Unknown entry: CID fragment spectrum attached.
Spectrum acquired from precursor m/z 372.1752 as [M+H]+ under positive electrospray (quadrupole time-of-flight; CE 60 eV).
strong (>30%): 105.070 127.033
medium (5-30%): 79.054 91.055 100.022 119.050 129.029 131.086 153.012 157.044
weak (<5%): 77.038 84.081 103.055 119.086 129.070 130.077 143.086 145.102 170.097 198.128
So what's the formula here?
C20H25N3O2S
Functional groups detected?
urea; benzene ring; thiazole
Identify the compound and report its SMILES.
Cc1cccc(C2CCCCCN2C(=O)Nc2nc3c(s2)COCC3)c1
